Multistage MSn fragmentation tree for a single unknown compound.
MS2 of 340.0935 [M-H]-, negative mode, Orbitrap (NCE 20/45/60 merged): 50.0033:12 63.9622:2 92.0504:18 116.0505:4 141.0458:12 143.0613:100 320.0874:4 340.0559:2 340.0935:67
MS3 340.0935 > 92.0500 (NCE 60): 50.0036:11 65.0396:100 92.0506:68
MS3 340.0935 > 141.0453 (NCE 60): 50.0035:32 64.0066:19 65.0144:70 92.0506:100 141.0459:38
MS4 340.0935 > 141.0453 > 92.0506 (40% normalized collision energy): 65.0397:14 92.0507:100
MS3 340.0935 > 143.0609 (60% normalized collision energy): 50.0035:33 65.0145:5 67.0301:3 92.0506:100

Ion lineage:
C15H16F2N3O2S- -(C9H10F2N2O2S)-> C6H6N-
C15H16F2N3O2S- -(C6H11F2NO2S)-> C9H5N2-
C15H16F2N3O2S- -(C6H9F2NO2S)-> C9H7N2-
Formula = C15H17F2N3O2S
Smiles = O=S(=O)(NC1CCC(F)(F)CC1)c1cnn(-c2ccccc2)c1
